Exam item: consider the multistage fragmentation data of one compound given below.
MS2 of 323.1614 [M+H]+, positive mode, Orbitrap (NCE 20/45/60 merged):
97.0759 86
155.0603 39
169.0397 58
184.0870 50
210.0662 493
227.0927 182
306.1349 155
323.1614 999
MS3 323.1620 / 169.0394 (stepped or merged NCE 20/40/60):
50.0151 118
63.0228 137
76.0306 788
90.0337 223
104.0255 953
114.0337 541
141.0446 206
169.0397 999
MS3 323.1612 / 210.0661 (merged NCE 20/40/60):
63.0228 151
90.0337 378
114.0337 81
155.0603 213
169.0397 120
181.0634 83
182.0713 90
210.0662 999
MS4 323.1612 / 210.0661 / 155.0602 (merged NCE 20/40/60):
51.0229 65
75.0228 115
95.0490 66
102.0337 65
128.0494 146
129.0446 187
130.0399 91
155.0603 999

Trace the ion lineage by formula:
C17H19N6O+, minus C5H11N3 gives C12H8N3O+, minus C2HNO gives C10H7N2+
{"formula": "C17H18N6O", "smiles": "Cc1cc(Nc2ccc(C(N)=O)cc2)nc(-n2nc(C)cc2C)n1"}
